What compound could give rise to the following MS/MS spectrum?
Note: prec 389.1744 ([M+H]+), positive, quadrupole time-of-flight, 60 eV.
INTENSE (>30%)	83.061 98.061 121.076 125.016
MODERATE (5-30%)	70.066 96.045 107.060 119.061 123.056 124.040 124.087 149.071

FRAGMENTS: 125.016 C7H6Cl+, 121.076 C7H9N2+, 119.061 C7H7N2+, 98.061 C5H8NO+, 83.061 C4H7N2+
FORMULA: C20H25ClN4O2
SMILES: CN1C(=O)CC(C(=O)NCC(C)(C)c2cccc(Cl)c2)C1c1nccn1C
